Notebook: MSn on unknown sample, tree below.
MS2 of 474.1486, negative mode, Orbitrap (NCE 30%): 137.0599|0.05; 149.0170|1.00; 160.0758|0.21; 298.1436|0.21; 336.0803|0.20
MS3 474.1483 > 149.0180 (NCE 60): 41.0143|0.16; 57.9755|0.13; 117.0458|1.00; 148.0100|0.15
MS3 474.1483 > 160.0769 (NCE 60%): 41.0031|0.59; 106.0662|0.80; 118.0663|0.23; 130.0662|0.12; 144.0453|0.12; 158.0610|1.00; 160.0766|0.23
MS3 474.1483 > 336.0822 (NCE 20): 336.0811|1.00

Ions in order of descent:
C26H24N3O4S- -(C19H19NO4)-> C7H5N2S-
C26H24N3O4S- -(C16H14N2O3S)-> C10H10NO-
Question: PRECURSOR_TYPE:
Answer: [M-H]-
Question: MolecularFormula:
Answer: C26H25N3O4S
Question: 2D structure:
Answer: c1cccc2nc(NC(=O)C3=C(C)NC4=C(C(=O)CCC4)C3c3ccc(OC)cc3OC)sc12
Question: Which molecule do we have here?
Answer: N-(1,3-BENZOTHIAZOL-2-YL)-4-(2,4-DIMETHOXYPHENYL)-2-METHYL-5-OXO-1,4,5,6,7,8-HEXAHYDROQUINOLINE-3-CARBOXAMIDE
